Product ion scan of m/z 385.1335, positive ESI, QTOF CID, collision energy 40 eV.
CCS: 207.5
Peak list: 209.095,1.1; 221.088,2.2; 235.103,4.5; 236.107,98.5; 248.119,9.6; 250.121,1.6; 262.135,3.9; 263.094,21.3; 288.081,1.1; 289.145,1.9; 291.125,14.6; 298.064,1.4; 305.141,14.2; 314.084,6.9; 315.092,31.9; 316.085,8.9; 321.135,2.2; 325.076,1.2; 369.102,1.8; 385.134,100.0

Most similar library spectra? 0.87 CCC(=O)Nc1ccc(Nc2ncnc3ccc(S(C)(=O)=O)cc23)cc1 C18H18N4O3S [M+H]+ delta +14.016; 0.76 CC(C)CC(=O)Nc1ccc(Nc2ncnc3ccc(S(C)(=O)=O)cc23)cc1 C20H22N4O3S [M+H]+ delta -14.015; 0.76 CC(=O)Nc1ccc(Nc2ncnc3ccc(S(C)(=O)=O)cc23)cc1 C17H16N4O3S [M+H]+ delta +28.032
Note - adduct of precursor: [M+H]+
Q: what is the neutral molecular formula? C19H20N4O3S
SMILES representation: S(C)(=O)(=O)c1ccc2ncnc(Nc3ccc(NC(=O)C(C)C)cc3)c2c1
